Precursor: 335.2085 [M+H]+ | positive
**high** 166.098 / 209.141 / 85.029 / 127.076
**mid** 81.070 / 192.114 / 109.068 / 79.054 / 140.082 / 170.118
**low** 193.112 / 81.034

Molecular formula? C17H26N4O3. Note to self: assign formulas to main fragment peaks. 209.141 C10H17N4O+; 166.098 C8H12N3O+; 140.082 C6H10N3O+; 127.076 C7H11O2+; 109.068 C7H9O+; 85.029 C4H5O2+; 81.070 C6H9+; 79.054 C6H7+. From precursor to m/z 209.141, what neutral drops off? C7H10O2. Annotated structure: n1c(C)cc(OC)nc1N1CCN(C(=O)CCC2CCCO2)CC1. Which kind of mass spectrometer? Bruker timsTOF Pro 2. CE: 40 eV. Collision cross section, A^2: 179.4.
